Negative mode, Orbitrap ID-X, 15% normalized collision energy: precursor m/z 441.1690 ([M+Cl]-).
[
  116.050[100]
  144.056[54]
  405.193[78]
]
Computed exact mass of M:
406.2005
What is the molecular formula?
C23H26N4O3
Precursor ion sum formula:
C23H26ClN4O3-
Which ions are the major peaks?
405.193 C23H25N4O3-, 144.056 C8H6N3-, 116.050 C8H6N-
Neutral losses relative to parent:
ClH (hydrogen chloride) to 405.193
Tentative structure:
CCOC(=O)C1=C(C)NC2=C(C(=O)CC(C)(C)C2)C1c1cn(-c2ccccc2)nn1
